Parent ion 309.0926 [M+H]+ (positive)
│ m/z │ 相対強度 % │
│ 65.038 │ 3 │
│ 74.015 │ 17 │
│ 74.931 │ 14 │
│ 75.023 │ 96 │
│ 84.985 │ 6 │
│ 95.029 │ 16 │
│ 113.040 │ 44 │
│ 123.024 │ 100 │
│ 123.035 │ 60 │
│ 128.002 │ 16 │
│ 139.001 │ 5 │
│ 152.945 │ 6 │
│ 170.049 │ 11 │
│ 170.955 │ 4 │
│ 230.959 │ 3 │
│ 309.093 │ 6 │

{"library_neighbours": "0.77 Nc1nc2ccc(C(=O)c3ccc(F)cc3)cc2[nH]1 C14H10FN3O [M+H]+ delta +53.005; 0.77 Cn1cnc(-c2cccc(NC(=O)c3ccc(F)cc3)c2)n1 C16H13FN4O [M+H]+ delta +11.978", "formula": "C12H13FN6OS", "fragments": "170.049 C5H8N5S+, 128.002 C2H2N5S+, 123.024 C7H4FO+, 95.029 C6H4F+, 75.023 C6H3+", "rdbe": "9", "smiles": "N(C(=O)c1ccc(F)cc1)C(=S)Nc1nnn(CCC)n1", "instrument": "Orbitrap ID-X, MSn scans merged into one pseudo-MS2", "collision_energy": "merged NCE 15/20/40/60"}
